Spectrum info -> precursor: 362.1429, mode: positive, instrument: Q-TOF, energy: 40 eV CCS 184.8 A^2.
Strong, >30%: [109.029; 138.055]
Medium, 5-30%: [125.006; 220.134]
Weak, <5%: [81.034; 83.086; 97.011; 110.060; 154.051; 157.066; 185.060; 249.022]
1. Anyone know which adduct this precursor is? [M+H]+
2. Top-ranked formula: C19H23NO4S
3. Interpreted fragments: 138.055 C7H8NO2+, 125.006 C6H5OS+, 109.029 C6H5O2+
4. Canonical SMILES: CN(C(=O)c1occc1CS(=O)(=O)c1ccccc1)C1CCCCC1
